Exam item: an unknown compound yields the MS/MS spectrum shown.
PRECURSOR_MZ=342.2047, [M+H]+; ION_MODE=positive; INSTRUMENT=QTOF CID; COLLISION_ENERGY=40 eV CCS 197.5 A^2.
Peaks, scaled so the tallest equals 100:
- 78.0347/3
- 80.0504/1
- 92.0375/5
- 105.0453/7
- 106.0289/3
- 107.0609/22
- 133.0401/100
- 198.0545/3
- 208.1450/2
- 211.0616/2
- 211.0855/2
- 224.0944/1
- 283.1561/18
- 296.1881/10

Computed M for [M+H]+: 342.2047 - 1.0073 = 341.1974
There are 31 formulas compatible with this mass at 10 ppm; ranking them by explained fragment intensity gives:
C17H23N7O +3.0 ppm, 100%
C14H24FN7O2 -0.4 ppm, 97%
C15H28N5O2P -1.9 ppm, 97%
Most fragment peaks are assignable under C17H23N7O, so it is kept (+3.0 ppm, RDBE 10).
Key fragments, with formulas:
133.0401 C7H5N2O+, loss of C10H19N5
107.0609 C6H7N2+, loss of C11H17N5O
105.0453 C6H5N2+, loss of C11H19N5O
With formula C17H23N7O, the structure that explains the spectrum is CC(Cc1cc(NC(=O)c2cnc3c(c2)nnn3C)[nH]n1)C(C)(C)C.
